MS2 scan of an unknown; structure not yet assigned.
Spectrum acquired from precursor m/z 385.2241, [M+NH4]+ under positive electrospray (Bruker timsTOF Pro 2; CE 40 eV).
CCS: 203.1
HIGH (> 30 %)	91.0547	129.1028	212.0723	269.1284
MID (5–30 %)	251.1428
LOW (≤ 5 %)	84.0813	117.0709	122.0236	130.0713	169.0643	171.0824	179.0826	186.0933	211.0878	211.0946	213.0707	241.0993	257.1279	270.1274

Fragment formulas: 269.1284 C16H17N2O2+; 212.0723 C13H10NO2+; 179.0826 C9H11N2O2+; 129.1028 C6H13N2O+; 91.0547 C7H7+. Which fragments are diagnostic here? 91.0547 = benzyl/tropylium. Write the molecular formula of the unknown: C21H25N3O3. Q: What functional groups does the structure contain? amide, benzene ring, pyridine, piperidine. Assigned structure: CC(=O)N(C)C1CCN(C(=O)c2ccc(OCc3ccccc3)nc2)CC1.
